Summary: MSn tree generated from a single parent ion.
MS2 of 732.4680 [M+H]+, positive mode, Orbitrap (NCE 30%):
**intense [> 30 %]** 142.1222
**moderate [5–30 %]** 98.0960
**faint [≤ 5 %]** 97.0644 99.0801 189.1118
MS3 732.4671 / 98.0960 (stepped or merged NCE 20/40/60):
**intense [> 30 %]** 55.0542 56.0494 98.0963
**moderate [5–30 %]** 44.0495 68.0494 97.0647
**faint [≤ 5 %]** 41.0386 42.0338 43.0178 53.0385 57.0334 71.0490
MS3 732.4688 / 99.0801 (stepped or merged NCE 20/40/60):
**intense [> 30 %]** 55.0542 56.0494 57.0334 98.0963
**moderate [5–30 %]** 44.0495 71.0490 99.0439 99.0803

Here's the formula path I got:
C41H66NO10+, minus C35H54O10 gives C6H12N+
C41H66NO10+, minus C35H55NO9 gives C6H11O+
Which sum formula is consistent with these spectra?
C41H65NO10
Compound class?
Organooxygen compounds
Molecular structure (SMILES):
C12C=C3C(=O)C(C)C(OC4CCC(N(C)C)C(C)O4)CCCC(CC)OC(=O)CC3C1C=CC1CC(OC3OC(C)C(OC)C(OC)C3OC)CC12
Q: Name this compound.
Spinosyn A
